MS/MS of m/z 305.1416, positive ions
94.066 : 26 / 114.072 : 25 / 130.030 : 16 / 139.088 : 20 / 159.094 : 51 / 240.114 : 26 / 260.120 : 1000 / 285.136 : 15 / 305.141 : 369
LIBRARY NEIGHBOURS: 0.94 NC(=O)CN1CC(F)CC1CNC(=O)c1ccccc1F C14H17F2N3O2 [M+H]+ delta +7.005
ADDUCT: [M+H]+
FORMULA: C15H17FN4O2
NEUTRAL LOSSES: CH3NO (formamide (or NH3 + CO)) to 260.120
SMILES: N#Cc1ccc(C(=O)NCC2CC(F)CN2CC(N)=O)cc1
INSTRUMENT: Bruker timsTOF Pro 2
COLLISION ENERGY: 20 eV
CCS: 174.5
